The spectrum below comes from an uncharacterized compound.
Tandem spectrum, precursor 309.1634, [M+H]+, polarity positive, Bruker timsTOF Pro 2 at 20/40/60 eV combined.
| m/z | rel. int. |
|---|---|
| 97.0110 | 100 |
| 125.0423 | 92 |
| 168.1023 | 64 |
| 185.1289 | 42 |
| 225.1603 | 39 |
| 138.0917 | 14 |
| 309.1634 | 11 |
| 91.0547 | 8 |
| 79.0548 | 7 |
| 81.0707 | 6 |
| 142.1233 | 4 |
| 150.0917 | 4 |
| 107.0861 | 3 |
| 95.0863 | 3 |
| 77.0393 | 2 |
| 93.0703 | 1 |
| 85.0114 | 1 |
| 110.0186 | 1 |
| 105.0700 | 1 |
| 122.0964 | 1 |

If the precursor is [M+H]+, then M = 309.1634 - 1.0073 = 308.1561 Da.
Against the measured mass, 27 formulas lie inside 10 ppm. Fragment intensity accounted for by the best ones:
C16H24N2O2S +0.9 ppm, 97%
C13H25FN2O3S -2.8 ppm, 94%
C9H21FN8OS +5.9 ppm, 60%
C12H20N8S +9.6 ppm, 55%
Since C16H24N2O2S explains more fragment intensity than any rival, it was chosen (+0.9 ppm, RDBE 6).
Working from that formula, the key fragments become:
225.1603 C12H21N2O2+, loss of C4H4S
185.1289 C9H17N2O2+, loss of C7H8S
168.1023 C9H14NO2+, loss of C7H11NS
138.0917 C8H12NO+, loss of C8H13NOS
125.0423 C7H9S+, loss of C9H16N2O2
97.0110 C5H5S+, loss of C11H20N2O2
91.0547 C7H7+, loss of C9H18N2O2S
81.0707 C6H9+, loss of C10H16N2O2S
79.0548 C6H7+, loss of C10H18N2O2S
The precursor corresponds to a C16H24N2O2S species with structure CCC(NC(=O)N1CCC2(CCOCC2)C1)c1cccs1.
